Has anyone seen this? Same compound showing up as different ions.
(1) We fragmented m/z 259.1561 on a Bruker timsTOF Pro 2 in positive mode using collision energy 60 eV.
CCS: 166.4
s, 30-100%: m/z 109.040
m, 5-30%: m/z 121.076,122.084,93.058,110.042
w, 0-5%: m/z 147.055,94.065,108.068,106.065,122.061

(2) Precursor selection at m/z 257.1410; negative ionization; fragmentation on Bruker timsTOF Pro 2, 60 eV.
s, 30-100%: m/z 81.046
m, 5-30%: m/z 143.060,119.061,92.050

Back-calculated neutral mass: 258.1488 from 259.1561 as [M+H]+, 258.1483 from 257.1410 as [M-H]-.
1. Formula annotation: C14H18N4O
2. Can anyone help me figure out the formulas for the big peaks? from the [M-H]- precursor, 143.060 C9H7N2-; 119.061 C7H7N2-; 92.050 C6H6N-; 81.046 C4H5N2-
3. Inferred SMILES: CCN(C)c1cccc(NC(=O)c2cc(C)n[nH]2)c1
